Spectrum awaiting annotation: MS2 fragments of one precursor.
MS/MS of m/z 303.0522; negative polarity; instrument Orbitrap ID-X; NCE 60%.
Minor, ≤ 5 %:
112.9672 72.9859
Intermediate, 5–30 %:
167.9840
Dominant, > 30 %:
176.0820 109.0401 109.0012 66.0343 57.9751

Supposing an [M-H]- ion, M works out to 303.0522 + 1.0073 = 304.0595 Da.
How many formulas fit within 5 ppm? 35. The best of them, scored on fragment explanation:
C7H18FN4O2PS2 +0.6 ppm, 82%
C11H11F3N4OS -3.6 ppm, 100%
C7H17ClN4O5S -4.4 ppm, 87%
Record: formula C11H11F3N4OS; mass accuracy -3.6 ppm; RDBE 7; chosen by fragment support.
So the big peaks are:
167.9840 C3HF3N3S-, loss of C8H9NO
66.0343 C4H4N-, loss of C7H6F3N3OS
Portions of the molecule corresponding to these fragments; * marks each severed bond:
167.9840 *Nc1nnc(C(F)(F)F)s1
66.0343 *n1cccc1
Structure: C(CCn1cccc1)C(=O)Nc1nnc(C(F)(F)F)s1 (C11H11F3N4OS).
